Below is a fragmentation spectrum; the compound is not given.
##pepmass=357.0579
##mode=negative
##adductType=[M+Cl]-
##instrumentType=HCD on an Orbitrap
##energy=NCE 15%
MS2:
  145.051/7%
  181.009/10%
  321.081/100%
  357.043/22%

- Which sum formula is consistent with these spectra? C17H14N4OS
- Assigned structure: c1(C(CNc2ncnc3ncccc23)c2ccco2)ccsc1
